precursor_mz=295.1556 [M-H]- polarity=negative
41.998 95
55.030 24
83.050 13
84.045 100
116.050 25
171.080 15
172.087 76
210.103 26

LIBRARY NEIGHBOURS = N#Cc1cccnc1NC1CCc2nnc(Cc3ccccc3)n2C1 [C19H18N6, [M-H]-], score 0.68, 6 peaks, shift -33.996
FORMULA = C17H20N4O
PRECURSOR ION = C17H19N4O-
SMILES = O=C(NC1CCc2nnc(Cc3ccccc3)n2C1)C1CC1
INSTRUMENT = Orbitrap ID-X
COLLISION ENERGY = NCE 60
